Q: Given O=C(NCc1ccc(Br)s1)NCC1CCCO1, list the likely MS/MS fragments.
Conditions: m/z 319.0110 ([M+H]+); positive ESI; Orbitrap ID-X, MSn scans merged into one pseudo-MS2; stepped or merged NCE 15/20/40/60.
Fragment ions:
102.0912 100
174.9212 35
85.0647 32
96.0027 15
56.0494 13
67.0541 12
43.0178 9
57.0698 7
319.0111 6
84.0807 5
69.9871 5
157.0971 5
